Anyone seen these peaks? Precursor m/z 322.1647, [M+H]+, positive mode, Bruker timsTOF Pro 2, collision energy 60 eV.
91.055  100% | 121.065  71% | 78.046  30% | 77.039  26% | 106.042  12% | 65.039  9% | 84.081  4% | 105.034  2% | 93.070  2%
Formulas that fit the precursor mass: C17H23NO5 (-0.6 ppm), C18H27NS2 (-3.3 ppm), C10H21ClFN9 (-5.7 ppm), C13H24F5NS (+7.7 ppm), C15H20FN5O2 (-8.3 ppm); 27 CHNOPSFCl formulas within 10 ppm
Give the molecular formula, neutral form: C17H23NO5
Label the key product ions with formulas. 121.065 C8H9O+, 91.055 C7H7+, 78.046 C6H6+
Do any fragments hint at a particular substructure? 91.055 = benzyl/tropylium; 84.081 = tetrahydropyridinium (piperidine type); 77.039 = phenyl
Putative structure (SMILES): COc1cccc(COC(C)C(=O)N2CCCCC2C(=O)O)c1
